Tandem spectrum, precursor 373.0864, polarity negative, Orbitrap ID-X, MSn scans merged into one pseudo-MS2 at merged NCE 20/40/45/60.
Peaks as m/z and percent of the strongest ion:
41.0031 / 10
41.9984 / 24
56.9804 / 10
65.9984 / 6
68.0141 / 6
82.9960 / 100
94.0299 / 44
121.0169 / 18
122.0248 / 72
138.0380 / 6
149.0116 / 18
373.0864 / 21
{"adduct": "[M-H]-", "formula": "C18H18N2O5S", "fragments": "122.0248 C6H4NO2-, 121.0169 C6H3NO2-, 94.0299 C5H4NO-, 82.9960 C4H3S-, 41.9984 CNO-", "groups": "amide; lactam; benzene ring; morpholine; thiophene", "smiles": "O=C(Nc1ccc2c(c1)OCCO2)C1COCC(=O)N1Cc1cccs1"}
